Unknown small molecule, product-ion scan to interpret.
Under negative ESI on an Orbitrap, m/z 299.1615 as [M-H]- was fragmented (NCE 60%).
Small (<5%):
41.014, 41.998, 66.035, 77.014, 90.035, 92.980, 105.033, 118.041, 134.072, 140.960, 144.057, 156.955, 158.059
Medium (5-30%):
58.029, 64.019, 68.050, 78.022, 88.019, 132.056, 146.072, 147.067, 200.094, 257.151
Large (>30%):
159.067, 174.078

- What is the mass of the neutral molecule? 300.1699
- What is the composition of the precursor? C15H19N6O-
- Major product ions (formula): 257.151 C13H17N6-; 200.094 C10H10N5-; 174.078 C8H8N5-; 159.067 C8H7N4-; 147.067 C7H7N4-; 68.050 C4H6N-; 64.019 C4H2N-; 58.029 C2H4NO-
- Looking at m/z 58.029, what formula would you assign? C2H4NO-
- Which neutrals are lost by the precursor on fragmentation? C2H2O (ketene) to 257.151
- what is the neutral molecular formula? C15H20N6O
- Unsaturation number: 9
- Notes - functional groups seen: amide, aniline nitrogen, piperidine
- Molecular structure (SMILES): c1(C2CC2)nnc2ccc(NC3CCN(C(C)=O)CC3)nn12
